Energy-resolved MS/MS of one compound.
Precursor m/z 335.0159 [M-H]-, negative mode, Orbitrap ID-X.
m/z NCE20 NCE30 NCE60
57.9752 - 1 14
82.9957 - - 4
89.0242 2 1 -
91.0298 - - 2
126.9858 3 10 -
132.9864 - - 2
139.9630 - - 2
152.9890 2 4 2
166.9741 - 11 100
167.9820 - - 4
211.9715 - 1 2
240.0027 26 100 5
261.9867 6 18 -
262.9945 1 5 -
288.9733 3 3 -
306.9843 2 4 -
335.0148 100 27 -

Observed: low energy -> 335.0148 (C14H11N2O4S2-) base peak; high energy -> 166.9741 (C6H3N2S2-) base peak.
Q: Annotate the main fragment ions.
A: 261.9867 C11H6N2O2S2-; 240.0027 C9H8N2O2S2-; 166.9741 C6H3N2S2-; 57.9752 CNS-
Q: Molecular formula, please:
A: C14H12N2O4S2
Q: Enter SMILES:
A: C(C)OC(=O)c1sc(NC(=O)c2ccco2)c(SC#N)c1C
